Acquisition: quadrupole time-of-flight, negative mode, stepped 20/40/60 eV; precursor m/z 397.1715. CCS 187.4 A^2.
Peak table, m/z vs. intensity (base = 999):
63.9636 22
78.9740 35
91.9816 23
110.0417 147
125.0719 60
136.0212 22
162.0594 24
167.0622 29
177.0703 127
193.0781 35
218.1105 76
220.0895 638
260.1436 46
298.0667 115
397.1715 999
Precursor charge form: [M-H]-
Elemental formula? C18H27FN4O3S
Annotation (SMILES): O=C(CN1CCN(S(=O)(=O)N2CCCCCC2)CC1)Nc1ccc(F)cc1
